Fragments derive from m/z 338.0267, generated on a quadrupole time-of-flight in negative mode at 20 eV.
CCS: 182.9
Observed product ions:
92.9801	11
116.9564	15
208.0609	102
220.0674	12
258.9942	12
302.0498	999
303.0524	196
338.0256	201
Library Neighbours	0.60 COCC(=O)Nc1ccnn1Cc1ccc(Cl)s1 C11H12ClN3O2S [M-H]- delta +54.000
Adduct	[M-H]-
Neutral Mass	339.0332
Candidate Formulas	C12H8F2N5O3P (+2.0 ppm), C15H14ClNO4S (+2.3 ppm), C13H16ClF2NOS2 (+2.9 ppm); 105 CHNOPSFCl formulas within 10 ppm
Formula	C15H14ClNO4S
Precursor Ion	C15H13ClNO4S-
Neutral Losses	ClH (hydrogen chloride) to 302.0498
Smiles	COc1cc(C(=O)NCc2ccc(Cl)s2)cc2c1OCCO2
